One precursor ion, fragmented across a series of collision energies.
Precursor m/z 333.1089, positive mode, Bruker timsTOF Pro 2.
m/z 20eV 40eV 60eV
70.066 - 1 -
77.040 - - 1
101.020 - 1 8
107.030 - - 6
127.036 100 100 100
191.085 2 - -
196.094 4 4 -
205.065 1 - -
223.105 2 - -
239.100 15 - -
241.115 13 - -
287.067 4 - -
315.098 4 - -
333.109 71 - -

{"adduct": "[M+H]+", "formula": "C14H18F2N2O3S", "name": "N-{1-[(2,4-difluorophenyl)methyl]-2-oxopiperidin-3-yl}ethane-1-sulfonamide", "smiles": "CCS(=O)(=O)NC1CCCN(Cc2ccc(F)cc2F)C1=O"}
